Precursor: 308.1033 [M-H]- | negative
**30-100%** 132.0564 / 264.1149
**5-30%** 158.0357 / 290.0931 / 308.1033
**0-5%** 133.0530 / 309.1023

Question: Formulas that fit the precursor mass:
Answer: C13H19F3NO2P (+0.1 ppm), C17H15N3O3 (-2.5 ppm), C14H25Cl2NS (+6.8 ppm); 39 CHNOPSFCl formulas within 10 ppm
Question: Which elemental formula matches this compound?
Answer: C17H15N3O3
Question: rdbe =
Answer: 12
Question: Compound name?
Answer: 2-{2-[(1H-1,3-benzodiazol-2-yl)carbamoyl]ethyl}benzoic acid
Question: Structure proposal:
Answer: O=C(CCc1ccccc1C(=O)O)Nc1nc2ccccc2[nH]1
Question: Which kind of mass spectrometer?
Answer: Bruker timsTOF Pro 2
Question: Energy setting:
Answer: 20/40/60 eV combined
Question: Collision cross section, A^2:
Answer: 245.4
